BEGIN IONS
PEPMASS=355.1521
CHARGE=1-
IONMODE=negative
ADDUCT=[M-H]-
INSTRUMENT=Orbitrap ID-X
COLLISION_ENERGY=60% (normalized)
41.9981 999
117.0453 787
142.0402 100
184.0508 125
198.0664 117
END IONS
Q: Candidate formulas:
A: C17H20N6O3 (-0.9 ppm), C17H25F5S (-0.9 ppm), C15H30FO4PS (+2.1 ppm); 36 CHNOPSFCl formulas within 5 ppm
Q: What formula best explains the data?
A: C17H20N6O3
Q: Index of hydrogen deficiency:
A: 11
Q: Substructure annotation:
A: amide, methoxy, pyridine, pyrrolidine, imidazole
Q: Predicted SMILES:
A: CCn1c(C2CC(OC)CN2C(=O)c2ccc3nccn3c2)n[nH]c1=O
